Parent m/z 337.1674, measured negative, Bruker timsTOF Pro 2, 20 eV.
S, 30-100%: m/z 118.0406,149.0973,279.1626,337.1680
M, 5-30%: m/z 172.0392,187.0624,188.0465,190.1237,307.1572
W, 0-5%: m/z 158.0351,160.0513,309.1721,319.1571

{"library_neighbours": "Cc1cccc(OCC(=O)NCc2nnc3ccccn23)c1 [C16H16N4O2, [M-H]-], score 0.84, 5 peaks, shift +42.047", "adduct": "[M-H]-", "formula": "C19H22N4O2", "fragments": "279.1626 C17H19N4-, 149.0973 C10H13O-, 118.0406 C6H4N3-", "smiles": "Cc1ccc(C(C)C)cc1OCC(=O)NCc1nnc2ccccn12"}
